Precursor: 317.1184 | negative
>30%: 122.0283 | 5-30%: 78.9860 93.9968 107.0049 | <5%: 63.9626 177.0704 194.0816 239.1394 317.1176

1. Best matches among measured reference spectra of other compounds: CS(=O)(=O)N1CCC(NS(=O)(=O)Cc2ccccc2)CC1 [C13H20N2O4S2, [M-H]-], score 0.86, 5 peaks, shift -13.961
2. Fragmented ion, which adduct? [M-H]-
3. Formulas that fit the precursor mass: C13H19F5O3 (+0.8 ppm), C9H18F4N6S (+2.2 ppm), C13H22N2O5S (+2.3 ppm), C9H22N2O10 (-5.6 ppm); 55 CHNOPSFCl formulas within 10 ppm
4. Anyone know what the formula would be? C13H22N2O5S
5. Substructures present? carboxylic acid, amide, sulfonamide, piperidine
6. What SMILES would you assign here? C(C)N(C1CCN(C(=O)C2CC2C(=O)O)CC1)S(C)(=O)=O
7. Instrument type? Bruker timsTOF Pro 2
8. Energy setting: 40 eV
9. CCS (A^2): 173.1
